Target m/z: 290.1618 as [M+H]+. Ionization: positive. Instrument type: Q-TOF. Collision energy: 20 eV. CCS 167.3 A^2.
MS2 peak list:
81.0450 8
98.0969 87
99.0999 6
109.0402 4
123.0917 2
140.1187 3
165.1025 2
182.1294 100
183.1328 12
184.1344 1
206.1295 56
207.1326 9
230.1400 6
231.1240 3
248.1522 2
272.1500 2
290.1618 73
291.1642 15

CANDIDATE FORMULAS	C9H22F3N5S (-1.0 ppm), C14H19N5O2 (+2.2 ppm), C13H24ClN3O2 (-4.1 ppm), C9H20ClN9 (+5.2 ppm), C9H19F4N5O (+6.7 ppm); 12 CHNOPSFCl formulas within 10 ppm
FORMULA	C14H19N5O2
PRECURSOR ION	C14H20N5O2+
SMILES	Cc1nc(C2CCCCCN2C(=O)Cc2ccn[nH]2)no1
